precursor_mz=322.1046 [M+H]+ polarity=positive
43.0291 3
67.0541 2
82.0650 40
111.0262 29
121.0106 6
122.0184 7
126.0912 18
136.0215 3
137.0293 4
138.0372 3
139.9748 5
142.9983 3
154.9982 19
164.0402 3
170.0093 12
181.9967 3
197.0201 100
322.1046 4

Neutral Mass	321.0970
Formula	C15H19N3OS2
Fragments	197.0201 C8H9N2S2+, 181.9967 C7H6N2S2+, 126.0912 C7H12NO+, 82.0650 C5H8N+
Smiles	Cc1ccc(-c2csc(NC(=O)CCC3CCNC3)n2)s1
Name	N-[4-(5-methylthiophen-2-yl)-1,3-thiazol-2-yl]-3-(pyrrolidin-3-yl)propanamide
Instrument	Orbitrap ID-X, MSn scans merged into one pseudo-MS2
Collision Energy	stepped or merged NCE 15/20/40/60
